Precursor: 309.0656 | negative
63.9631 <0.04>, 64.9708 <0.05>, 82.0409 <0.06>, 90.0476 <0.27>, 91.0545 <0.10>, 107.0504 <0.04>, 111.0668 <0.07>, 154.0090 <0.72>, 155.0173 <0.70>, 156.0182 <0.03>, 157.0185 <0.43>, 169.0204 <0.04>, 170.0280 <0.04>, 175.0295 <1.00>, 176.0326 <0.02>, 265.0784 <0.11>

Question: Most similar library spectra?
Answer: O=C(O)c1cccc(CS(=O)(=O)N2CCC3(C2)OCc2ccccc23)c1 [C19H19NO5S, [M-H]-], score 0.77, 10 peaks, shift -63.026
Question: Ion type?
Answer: [M-H]-
Question: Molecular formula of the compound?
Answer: C12H14N4O4S
Question: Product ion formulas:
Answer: 265.0784 C11H13N4O2S-, 175.0295 C4H7N4O2S-, 157.0185 C4H5N4OS-, 155.0173 C7H7O2S-, 111.0668 C4H7N4-, 90.0476 C7H6-, 82.0409 C3H4N3-, 64.9708 HO2S-
Question: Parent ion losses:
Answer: CO2 (carbon dioxide) to 265.0784
Question: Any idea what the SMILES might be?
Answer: Cc1cc(S(=O)(=O)NCc2nncn2C)ccc1C(=O)O
Question: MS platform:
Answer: Bruker timsTOF Pro 2
Question: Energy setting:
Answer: 40 eV
Question: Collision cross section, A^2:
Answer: 162.4
